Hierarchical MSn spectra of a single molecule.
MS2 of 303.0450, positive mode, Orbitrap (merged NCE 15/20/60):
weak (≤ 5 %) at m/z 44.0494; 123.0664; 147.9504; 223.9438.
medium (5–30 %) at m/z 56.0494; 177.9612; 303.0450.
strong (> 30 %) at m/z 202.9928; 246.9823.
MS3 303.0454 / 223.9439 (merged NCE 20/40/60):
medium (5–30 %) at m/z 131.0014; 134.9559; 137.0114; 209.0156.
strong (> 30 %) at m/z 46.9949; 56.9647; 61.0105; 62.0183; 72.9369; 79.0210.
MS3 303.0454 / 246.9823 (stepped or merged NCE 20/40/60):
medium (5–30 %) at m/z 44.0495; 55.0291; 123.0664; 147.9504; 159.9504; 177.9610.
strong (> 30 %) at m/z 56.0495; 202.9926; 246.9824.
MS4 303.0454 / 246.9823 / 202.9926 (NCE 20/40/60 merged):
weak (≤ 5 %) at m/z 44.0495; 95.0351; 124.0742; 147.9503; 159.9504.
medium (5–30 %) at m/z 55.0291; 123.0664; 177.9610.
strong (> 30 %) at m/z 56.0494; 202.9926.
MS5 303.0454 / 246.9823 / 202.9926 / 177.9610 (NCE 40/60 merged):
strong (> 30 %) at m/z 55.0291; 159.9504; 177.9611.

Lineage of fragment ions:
C10H16BrN4O2+, minus C4H8 gives C6H8BrN4O2+, minus CO2 gives C5H8BrN4+
Question: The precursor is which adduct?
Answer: [M+H]+
Question: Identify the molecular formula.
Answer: C10H15BrN4O2
Question: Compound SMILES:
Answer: CC(C)(C)OC(=O)N1CCn2c(Br)nnc2C1
